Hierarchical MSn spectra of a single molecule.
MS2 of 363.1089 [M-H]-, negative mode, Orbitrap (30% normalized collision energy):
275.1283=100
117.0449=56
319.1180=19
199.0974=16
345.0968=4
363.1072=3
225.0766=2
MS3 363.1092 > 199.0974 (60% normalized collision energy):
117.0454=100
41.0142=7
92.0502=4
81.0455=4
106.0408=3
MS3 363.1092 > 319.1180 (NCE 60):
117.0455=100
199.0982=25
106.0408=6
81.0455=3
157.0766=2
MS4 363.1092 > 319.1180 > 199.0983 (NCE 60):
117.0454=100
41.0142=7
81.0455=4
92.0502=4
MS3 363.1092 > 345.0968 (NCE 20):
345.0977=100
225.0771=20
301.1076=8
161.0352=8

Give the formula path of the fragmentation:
C19H15N4O4- -(CO2)-> C18H15N4O2- -(C7H4O2)-> C11H11N4-
C19H15N4O4- -(H2O)-> C19H13N4O3-
formula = C19H16N4O4
smiles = Cc1cc(Nc2ccccc2C(=O)O)nc(Nc2cccc(C(=O)O)c2)n1
